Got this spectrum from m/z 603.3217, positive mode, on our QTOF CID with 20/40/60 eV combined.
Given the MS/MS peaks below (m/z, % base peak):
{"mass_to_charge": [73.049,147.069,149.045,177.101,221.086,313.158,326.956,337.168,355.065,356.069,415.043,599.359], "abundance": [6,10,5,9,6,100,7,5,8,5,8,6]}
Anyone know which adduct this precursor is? [2M+Na]+
Identify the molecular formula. C13H26N2O3S
Proposed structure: CC(C)(O)CCN1CCCC(N2CCCS2(=O)=O)C1
